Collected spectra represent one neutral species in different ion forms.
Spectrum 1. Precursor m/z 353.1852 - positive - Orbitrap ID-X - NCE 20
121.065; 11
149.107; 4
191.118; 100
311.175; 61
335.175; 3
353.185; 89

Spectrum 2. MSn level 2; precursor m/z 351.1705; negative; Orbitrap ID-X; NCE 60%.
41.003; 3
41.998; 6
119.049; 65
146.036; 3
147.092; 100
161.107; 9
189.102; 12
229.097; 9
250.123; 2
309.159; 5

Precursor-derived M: 352.1779 from 353.1852 as [M+H]+, 352.1778 from 351.1705 as [M-H]-.
formula: C21H24N2O3
fragments: from the [M+H]+ precursor, 311.175 C19H23N2O2+, 191.118 C11H15N2O+, 149.107 C9H13N2+, 121.065 C8H9O+
smiles: COc1ccc(CCC(=O)Nc2ccc3c(c2)N(C(C)=O)CCC3)cc1
